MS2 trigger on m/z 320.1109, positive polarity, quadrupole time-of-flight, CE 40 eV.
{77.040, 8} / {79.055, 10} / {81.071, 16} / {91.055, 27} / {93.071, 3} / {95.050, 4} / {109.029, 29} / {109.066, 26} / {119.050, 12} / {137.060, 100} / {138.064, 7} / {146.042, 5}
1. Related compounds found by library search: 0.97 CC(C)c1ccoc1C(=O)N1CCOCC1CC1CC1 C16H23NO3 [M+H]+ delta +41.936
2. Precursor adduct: [M+H]+
3. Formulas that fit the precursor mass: C10H22ClNO8 (+0.7 ppm), C14H16F3NO4 (+1.5 ppm), C9H19F2N3O5S (+7.1 ppm); 59 CHNOPSFCl formulas within 10 ppm
4. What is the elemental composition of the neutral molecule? C14H16F3NO4
5. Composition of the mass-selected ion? C14H17F3NO4+
6. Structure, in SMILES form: CC(C)c1ccoc1C(=O)N1CCC(C(=O)O)(C(F)(F)F)C1
